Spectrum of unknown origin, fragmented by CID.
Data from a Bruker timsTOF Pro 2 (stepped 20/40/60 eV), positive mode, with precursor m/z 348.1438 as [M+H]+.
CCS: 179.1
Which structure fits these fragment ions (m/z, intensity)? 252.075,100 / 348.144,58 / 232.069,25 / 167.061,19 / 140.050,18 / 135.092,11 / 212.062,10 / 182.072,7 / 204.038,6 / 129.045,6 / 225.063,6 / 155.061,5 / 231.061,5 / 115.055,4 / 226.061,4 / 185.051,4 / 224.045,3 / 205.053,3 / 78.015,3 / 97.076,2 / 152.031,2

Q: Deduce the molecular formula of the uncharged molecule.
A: C17H16F3N5
Q: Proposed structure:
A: Cc1cc(C)n(C2CN(c3nc(C(F)(F)F)nc4ccccc34)C2)n1
